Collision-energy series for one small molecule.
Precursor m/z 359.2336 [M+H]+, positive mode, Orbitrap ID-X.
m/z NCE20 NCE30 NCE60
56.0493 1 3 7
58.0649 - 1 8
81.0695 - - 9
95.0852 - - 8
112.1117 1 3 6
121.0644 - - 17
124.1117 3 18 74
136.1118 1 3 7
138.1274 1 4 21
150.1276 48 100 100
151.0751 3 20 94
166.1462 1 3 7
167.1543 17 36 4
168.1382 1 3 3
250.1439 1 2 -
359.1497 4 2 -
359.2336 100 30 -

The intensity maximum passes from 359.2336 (C21H31N2O3+) at low energy to 150.1276 (C10H16N+) at high energy.
Top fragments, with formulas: 167.1543 C10H19N2+, 151.0751 C9H11O2+, 150.1276 C10H16N+, 138.1274 C9H16N+, 124.1117 C8H14N+, 121.0644 C8H9O+. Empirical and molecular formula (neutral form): C21H30N2O3. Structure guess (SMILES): COc1ccc(CCC(=O)N2CC(N3CC4CCCC4C3)C2)c(OC)c1.
